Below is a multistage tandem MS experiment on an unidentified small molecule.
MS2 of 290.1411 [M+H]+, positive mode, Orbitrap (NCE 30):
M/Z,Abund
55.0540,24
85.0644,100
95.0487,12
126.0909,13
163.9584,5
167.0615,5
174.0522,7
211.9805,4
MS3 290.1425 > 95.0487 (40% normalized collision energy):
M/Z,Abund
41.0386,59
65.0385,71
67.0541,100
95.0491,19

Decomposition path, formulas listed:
C13H24NO4S+ -(C7H17NO3S)-> C6H7O+
{"formula": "C13H23NO4S", "smiles": "COC1CC(N(C)C(=O)C2(S(C)(=O)=O)CCCC2)C1"}
